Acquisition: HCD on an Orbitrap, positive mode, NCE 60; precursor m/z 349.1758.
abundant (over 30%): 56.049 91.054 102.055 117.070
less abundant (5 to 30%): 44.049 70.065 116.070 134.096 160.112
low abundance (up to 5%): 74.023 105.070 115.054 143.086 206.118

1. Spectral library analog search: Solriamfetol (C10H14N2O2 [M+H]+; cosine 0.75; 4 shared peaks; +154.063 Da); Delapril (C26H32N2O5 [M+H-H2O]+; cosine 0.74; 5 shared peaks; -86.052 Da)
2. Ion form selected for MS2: [M+H]+
3. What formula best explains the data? C18H24N2O5
4. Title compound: Enalaprilat
5. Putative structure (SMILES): CC(NC(CCc1ccccc1)C(=O)O)C(=O)N1CCCC1C(=O)O
